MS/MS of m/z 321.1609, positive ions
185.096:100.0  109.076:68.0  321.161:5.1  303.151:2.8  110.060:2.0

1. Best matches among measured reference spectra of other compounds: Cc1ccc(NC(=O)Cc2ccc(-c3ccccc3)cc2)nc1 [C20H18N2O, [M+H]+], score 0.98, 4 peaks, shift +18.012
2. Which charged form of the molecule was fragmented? [M+H]+
3. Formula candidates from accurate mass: C11H22FN6O2P (+3.2 ppm), C20H20N2O2 (+3.6 ppm), C12H21F5N2O2 (+4.1 ppm); 19 CHNOPSFCl formulas within 5 ppm
4. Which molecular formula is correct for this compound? C20H20N2O2
5. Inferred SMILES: COc1ccc2cc(C(C)C(=O)NCc3ccccn3)ccc2c1
6. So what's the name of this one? 2-(6-methoxy-2-naphthyl)-N-(2-pyridinylmethyl)propanamide
7. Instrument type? Orbitrap ID-X
8. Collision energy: 30% (normalized)
